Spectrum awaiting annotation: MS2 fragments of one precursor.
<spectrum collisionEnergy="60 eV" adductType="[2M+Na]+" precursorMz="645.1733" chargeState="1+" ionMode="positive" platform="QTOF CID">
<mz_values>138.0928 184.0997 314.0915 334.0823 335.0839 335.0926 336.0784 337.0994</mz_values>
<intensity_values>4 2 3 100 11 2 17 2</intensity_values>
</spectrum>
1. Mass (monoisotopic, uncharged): 311.0924
2. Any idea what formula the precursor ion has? C30H36Cl2N2NaO8+
3. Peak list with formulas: 138.0928 C8H12NO+
4. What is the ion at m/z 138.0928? C8H12NO+
5. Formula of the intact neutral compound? C15H18ClNO4
6. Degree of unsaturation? 7
7. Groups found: carboxylic acid, amide, benzene ring, pyrrolidine, aryl chloride
8. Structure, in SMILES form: CC1(C(=O)O)CCN(C(=O)CCOc2ccccc2Cl)C1
